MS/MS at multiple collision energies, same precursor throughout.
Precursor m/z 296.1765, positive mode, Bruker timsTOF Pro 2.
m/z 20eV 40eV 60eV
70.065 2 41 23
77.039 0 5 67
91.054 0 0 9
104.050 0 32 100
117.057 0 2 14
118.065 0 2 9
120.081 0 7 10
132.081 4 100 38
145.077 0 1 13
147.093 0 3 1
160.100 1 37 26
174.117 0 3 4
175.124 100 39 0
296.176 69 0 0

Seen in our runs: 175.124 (C11H15N2+) tops the low-energy scan, 104.050 (C7H6N+) tops the high-energy scan.
Q: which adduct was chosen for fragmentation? [M+H]+. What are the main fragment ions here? 175.124 C11H15N2+, 160.100 C10H12N2+, 145.077 C9H9N2+, 132.081 C9H10N+, 117.057 C8H7N+, 104.050 C7H6N+, 77.039 C6H5+, 70.065 C4H8N+. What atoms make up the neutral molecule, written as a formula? C18H21N3O. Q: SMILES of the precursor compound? N1(CC(=O)Nc2ccccc2)CCN(c2ccccc2)CC1. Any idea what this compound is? N-phenyl-2-(4-phenylpiperazin-1-yl)acetamide.
